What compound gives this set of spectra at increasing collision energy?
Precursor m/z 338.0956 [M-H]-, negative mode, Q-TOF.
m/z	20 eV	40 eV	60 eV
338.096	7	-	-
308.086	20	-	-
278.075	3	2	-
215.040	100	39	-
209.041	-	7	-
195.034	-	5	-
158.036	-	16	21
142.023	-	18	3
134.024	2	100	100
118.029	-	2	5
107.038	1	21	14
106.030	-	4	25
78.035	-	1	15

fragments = 308.086 C14H12F2N3O3-; 158.036 C8H4N3O-; 134.024 C7H4NO2-; 107.038 C6H5NO-; 106.030 C6H4NO-; 78.035 C5H4N-
formula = C15H15F2N3O4
smiles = O=C(Nc1ccc(OCc2noc(C3CC3)n2)cc1)C(F)(F)CO
